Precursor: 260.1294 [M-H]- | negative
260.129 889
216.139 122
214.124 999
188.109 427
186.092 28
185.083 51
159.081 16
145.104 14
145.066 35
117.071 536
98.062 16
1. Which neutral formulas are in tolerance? C15H19NO3 (+0.7 ppm), C13H21F2NS (+1.5 ppm), C9H20N5O2P (+4.7 ppm), C8H16FN7O2 (+6.6 ppm), C13H16FN5 (-8.8 ppm); 9 CHNOPSFCl formulas within 10 ppm
2. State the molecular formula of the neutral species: C15H19NO3
3. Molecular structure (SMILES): O=C(O)C(C)N(CC)C(=O)c1ccc2c(c1)CCC2
4. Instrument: Bruker timsTOF Pro 2
5. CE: 20/40 eV combined
6. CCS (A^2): 169.4
